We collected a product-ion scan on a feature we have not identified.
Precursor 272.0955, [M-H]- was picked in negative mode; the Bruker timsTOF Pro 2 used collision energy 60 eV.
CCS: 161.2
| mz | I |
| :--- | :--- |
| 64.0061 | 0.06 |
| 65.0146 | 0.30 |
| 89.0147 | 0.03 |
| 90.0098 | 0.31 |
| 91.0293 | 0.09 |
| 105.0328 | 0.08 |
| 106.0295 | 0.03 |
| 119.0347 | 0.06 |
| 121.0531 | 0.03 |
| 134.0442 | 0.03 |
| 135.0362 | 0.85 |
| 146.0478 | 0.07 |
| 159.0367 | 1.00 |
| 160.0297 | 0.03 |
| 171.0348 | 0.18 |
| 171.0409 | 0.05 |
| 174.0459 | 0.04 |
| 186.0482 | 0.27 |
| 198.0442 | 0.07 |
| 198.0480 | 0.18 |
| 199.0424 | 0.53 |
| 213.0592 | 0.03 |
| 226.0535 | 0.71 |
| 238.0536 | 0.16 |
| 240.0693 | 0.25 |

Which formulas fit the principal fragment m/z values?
240.0693 C12H7FN5-, 226.0535 C11H5FN5-, 213.0592 C11H6FN4-, 119.0347 C5H3N4-
m/z 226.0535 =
C11H5FN5-
What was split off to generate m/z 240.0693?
CH4O
Chemical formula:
C13H12FN5O
Functional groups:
alcohol; aniline nitrogen; benzene ring; pyrazole; pyrimidine; aryl fluoride
In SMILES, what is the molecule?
OCCn1ncc2c(Nc3ccc(F)cc3)ncnc21
